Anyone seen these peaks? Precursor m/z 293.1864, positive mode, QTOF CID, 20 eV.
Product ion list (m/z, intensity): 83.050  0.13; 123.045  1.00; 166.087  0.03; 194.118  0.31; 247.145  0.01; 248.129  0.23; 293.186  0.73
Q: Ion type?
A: [M+H]+
Q: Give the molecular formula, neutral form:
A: C16H24N2O3
Q: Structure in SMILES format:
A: CCN1CCN(C(=O)c2cc(C)oc2C)CC12CCOC2
